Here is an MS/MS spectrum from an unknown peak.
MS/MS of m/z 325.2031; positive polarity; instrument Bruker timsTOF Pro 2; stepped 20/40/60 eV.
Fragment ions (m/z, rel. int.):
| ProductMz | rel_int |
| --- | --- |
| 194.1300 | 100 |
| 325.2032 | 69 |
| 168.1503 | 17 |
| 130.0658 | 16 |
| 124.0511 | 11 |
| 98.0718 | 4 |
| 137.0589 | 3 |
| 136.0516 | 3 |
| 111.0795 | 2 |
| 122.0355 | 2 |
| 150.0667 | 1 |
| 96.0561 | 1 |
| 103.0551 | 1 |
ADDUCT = [M+H]+
NEUTRAL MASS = 324.1950
PRECURSOR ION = C19H25N4O+
FRAGMENTS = 194.1300 C10H16N3O+, 168.1503 C9H18N3+, 137.0589 C6H7N3O+, 130.0658 C9H8N+, 124.0511 C5H6N3O+, 98.0718 C4H8N3+
DIAGNOSTIC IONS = 130.0658 = indolylmethyl (quinolinium)
FORMULA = C19H24N4O
RDBE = 10
GROUPS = amide, benzene ring, indole, pyrazole
SMILES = CC(C)CCc1cc(NC(=O)Cc2c[nH]c3ccccc23)n(C)n1
